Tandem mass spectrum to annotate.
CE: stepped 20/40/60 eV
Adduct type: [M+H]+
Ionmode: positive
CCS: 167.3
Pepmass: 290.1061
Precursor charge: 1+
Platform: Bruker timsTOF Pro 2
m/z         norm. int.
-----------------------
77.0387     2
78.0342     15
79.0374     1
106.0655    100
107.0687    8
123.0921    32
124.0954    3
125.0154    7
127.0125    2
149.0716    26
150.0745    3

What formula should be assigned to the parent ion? C15H17ClN3O+. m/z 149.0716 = C8H9N2O+. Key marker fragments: 125.0154 = chlorobenzyl. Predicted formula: C15H16ClN3O. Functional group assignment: urea, benzene ring, pyridine, aryl chloride. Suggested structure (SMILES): CC(NC(=O)NCc1ccc(Cl)cc1)c1ccccn1. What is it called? 3-[(4-chlorophenyl)methyl]-1-[1-(pyridin-2-yl)ethyl]urea.
